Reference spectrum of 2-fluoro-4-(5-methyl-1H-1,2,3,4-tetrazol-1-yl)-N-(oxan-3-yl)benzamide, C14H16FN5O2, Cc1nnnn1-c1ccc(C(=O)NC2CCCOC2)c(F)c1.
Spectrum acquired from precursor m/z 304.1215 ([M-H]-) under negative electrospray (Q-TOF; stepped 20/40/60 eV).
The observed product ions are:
  88.020: 5.9
  113.015: 2.5
  114.022: 13.4
  114.035: 2.3
  129.046: 58.8
  134.040: 2.4 C8H5FN-
  148.044: 12.8
  149.051: 5.2
  177.059: 100.0 C8H6FN4-
  304.122: 2.9 C14H15FN5O2-
